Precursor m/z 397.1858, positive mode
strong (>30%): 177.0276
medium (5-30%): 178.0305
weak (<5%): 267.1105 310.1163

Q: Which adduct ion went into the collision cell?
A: [M+H]+
Q: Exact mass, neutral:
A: 396.1773
Q: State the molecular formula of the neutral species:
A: C19H23F3N4O2
Q: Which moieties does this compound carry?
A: amide; tertiary amine; benzene ring; morpholine; pyrazole; trifluoromethyl
Q: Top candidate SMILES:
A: Cc1ccc(C(CNC(=O)c2cnn(CC(F)(F)F)c2)N2CCOCC2)cc1
Q: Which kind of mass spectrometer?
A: Bruker timsTOF Pro 2
Q: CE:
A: 40 eV
Q: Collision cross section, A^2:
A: 195.7
